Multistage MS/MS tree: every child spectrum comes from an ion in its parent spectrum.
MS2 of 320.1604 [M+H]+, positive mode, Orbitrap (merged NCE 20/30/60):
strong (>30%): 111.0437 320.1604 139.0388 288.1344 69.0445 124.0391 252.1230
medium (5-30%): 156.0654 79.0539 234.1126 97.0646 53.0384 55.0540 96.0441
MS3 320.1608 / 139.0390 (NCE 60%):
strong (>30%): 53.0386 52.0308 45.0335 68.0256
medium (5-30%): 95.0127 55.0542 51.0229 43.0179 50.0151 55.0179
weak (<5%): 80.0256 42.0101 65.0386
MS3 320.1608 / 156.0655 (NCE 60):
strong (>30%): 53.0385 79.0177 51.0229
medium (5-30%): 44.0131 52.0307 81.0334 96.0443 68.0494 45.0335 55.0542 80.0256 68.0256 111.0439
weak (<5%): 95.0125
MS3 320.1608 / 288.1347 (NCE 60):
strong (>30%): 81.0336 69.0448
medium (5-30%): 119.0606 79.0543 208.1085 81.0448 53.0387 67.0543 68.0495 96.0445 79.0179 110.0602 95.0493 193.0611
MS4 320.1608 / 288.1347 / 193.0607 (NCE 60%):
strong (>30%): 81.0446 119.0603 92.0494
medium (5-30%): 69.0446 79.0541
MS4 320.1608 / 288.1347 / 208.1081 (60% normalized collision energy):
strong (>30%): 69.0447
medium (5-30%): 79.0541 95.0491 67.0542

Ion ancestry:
C16H22N3O4+, minus C9H15N3O gives C7H7O3+
C16H22N3O4+, minus C9H12N2O gives C7H10NO3+
C16H22N3O4+, minus CH4O gives C15H18N3O3+, minus C5H4O gives C10H14N3O2+
- Chemical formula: C16H21N3O4
- Annotated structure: COCc1ccc(C(=O)NC2CC(Cn3ccnc3)CC2O)o1
